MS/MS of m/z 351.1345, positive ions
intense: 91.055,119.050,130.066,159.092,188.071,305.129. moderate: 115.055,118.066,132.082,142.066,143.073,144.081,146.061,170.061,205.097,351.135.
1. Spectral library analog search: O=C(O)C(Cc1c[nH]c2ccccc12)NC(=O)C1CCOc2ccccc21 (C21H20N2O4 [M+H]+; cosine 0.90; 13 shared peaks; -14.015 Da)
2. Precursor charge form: [M+H]+
3. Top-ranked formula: C20H18N2O4
4. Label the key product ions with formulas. 305.129 C19H17N2O2+, 119.050 C8H7O+, 91.055 C7H7+
5. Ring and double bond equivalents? 13
6. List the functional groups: carboxylic acid, amide, benzene ring, indole
7. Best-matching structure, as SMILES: O=C(O)C(Cc1c[nH]c2ccccc12)NC(=O)C1COc2ccccc21
8. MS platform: Bruker timsTOF Pro 2
9. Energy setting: 20/40/60 eV combined
10. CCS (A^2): 175.2
